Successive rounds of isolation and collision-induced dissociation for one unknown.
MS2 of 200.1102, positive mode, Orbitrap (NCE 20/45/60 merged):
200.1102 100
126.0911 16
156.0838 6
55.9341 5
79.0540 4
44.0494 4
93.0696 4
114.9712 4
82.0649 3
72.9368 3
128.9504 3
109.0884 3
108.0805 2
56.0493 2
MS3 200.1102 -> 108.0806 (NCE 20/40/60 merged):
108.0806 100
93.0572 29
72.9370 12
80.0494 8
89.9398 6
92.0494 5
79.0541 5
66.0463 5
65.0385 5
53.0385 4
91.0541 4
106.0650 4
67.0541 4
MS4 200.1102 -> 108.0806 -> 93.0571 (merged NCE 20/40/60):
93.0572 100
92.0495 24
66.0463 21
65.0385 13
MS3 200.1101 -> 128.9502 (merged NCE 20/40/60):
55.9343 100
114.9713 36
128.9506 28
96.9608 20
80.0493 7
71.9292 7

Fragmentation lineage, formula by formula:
C10H18NOS+ -(C3H8OS)-> C7H10N+ -(CH3)-> C6H7N+
- Precursor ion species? [M+H]+
- Molecular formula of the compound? C10H17NOS
- Putative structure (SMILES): CC1OC2(CS1)CN1CCC2CC1
- Name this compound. Cevimeline
